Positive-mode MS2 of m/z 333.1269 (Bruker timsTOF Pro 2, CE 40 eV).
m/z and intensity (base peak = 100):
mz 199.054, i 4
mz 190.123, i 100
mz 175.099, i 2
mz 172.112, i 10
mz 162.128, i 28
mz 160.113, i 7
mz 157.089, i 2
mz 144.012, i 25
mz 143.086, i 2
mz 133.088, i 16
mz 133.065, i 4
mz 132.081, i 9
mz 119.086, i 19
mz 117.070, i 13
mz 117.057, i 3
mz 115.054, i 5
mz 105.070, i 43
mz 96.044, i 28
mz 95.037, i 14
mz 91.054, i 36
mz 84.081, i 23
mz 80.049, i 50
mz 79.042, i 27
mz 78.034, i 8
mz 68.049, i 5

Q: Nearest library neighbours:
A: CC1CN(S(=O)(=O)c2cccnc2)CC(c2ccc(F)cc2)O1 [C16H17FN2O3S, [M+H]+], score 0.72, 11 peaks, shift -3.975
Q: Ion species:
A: [M+H]+
Q: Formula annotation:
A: C17H20N2O3S
Q: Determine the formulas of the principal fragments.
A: 190.123 C12H16NO+, 162.128 C11H16N+, 105.070 C8H9+, 91.054 C7H7+, 80.049 C5H6N+
Q: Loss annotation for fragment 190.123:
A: C5H5NO2S
Q: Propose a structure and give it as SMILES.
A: CC1COC(c2ccccc2)C(C)N1S(=O)(=O)c1cccnc1
